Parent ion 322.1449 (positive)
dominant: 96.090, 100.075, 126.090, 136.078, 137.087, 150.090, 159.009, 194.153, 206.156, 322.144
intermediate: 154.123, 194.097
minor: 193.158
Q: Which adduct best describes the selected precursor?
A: [M+Na]+
Q: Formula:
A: C15H25NO3S
Q: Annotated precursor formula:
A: C15H25NNaO3S+
Q: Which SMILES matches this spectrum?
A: C=CCCC(=O)N(C1CCCCC1)C1CCS(=O)(=O)C1
Q: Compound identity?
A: N-cyclohexyl-N-(1,1-dioxo-1lambda6-thiolan-3-yl)pent-4-enamide
Q: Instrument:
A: Bruker timsTOF Pro 2
Q: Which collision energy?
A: 40 eV
Q: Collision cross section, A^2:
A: 177.7
